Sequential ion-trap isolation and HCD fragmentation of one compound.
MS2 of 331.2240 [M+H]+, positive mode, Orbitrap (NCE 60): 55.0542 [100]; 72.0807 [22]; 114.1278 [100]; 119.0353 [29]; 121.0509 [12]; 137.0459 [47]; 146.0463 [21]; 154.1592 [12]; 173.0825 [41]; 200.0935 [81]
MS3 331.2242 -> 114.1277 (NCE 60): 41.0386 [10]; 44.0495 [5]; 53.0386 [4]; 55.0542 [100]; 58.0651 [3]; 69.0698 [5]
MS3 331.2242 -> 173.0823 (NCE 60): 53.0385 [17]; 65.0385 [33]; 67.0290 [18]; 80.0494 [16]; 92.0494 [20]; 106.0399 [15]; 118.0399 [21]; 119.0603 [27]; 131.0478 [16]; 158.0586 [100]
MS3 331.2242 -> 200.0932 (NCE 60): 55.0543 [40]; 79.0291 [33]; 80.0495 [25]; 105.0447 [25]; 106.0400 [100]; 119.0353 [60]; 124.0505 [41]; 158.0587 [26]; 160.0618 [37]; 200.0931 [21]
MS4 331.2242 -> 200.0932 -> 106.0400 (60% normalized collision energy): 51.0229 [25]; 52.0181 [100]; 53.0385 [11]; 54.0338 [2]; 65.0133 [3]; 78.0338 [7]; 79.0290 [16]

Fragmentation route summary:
C17H27N6O+ -(C10H11N5O)-> C7H16N+
C17H27N6O+ -(C7H17NO)-> C10H10N5+
So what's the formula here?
C17H26N6O
Write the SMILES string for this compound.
CC1CC(C)CN(C(C)(C)CNC(=O)c2ncnc3nc[nH]c23)C1
